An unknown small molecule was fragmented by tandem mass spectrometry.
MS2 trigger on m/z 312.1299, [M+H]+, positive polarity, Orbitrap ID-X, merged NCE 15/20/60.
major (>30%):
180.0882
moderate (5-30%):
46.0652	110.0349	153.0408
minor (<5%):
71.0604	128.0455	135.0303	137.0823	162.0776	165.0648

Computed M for [M+H]+: 312.1299 - 1.0073 = 311.1226
Neutral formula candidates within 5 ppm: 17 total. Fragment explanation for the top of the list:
C12H25NO4S2 +0.4 ppm, 83%
C12H17N5O5 -1.1 ppm, 100%
C13H18FN5OS +3.3 ppm, 93%
C13H21N5S2 -3.9 ppm, 84%
Chosen: C12H17N5O5. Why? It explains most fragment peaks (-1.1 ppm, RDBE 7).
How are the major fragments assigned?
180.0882 C7H10N5O+, loss of an anhydropentose (C5H8O4)
46.0652 C2H8N+, loss of C10H10N4O5
Likely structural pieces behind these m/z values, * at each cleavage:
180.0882 *n1cnc2c(=O)nc(N(C)C)[nH]c21
Can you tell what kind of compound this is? Nucleosides, nucleotides, and analogues > Purine nucleosides
Our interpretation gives N,N-Dimethylguanosine (C12H17N5O5): CN(C)c1nc(=O)c2ncn(C3OC(CO)C(O)C3O)c2[nH]1
